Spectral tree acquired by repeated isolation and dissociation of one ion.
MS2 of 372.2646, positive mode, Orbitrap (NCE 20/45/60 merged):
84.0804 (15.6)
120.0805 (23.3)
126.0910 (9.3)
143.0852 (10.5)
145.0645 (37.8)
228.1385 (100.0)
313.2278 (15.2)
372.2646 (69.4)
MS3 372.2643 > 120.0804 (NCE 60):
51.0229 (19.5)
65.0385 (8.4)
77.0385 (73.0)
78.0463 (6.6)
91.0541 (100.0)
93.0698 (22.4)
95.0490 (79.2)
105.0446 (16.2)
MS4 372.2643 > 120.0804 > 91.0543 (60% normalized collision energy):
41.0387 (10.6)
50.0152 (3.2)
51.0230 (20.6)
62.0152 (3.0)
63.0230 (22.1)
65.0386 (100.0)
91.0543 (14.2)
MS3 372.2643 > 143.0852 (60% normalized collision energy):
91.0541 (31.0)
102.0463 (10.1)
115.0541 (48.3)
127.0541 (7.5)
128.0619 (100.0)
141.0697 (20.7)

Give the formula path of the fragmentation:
C22H34N3O2+ -(C14H24N2O2)-> C8H10N+ -(CH3N)-> C7H7+
Precursor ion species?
[M+H]+
What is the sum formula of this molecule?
C22H33N3O2
Proposed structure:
C(C1CCCN1C(=O)CC(NC(C)=O)c1ccc(C)cc1)N1CCCCC1
